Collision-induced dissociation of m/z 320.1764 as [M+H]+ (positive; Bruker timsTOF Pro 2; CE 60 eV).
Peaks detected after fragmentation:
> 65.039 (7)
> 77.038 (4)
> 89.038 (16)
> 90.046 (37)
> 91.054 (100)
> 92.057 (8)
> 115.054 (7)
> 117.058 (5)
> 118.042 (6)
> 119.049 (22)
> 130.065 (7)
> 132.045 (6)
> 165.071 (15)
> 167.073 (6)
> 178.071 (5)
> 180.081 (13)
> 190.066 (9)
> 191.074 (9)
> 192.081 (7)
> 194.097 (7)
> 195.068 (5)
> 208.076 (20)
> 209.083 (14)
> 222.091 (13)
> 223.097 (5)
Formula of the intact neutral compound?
C20H21N3O
What's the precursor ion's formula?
C20H22N3O+
Are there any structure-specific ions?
91.054 = benzyl/tropylium
Compound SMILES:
CCCc1ccccc1NC(=O)c1cccc(Cn2ccnc2)c1
